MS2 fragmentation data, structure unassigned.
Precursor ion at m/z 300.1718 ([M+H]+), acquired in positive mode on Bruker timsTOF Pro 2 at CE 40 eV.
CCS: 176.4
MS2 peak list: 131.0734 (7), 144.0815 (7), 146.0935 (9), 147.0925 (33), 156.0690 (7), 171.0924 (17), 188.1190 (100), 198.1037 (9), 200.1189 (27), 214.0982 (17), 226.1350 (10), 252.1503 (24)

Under [M+H]+, neutral M equals 300.1718 - 1.0073 = 299.1645 Da.
Mass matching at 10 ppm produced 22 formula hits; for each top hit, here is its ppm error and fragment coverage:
C8H23FN7O2P +3.5 ppm, 97%
C17H21N3O2 +3.8 ppm, 100%
C12H19F2N7 -8.3 ppm, 71%
C10H18FN9O +9.0 ppm, 87%
The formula C17H21N3O2 best accounts for the observed fragments, at +3.8 ppm and RDBE 9.
Annotated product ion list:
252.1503 C16H18N3+, loss of CH4O2
226.1350 C14H16N3+, loss of C3H6O2
214.0982 C12H12N3O+, loss of C5H10O
200.1189 C12H14N3+, loss of C5H8O2
198.1037 C12H12N3+, loss of C5H10O2
188.1190 C11H14N3+, loss of C6H8O2
171.0924 C11H11N2+, loss of C6H11NO2
Correct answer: Cc1ccc(-n2nc(NC(=O)C3CCCOC3)cc2C)cc1 with formula C17H21N3O2
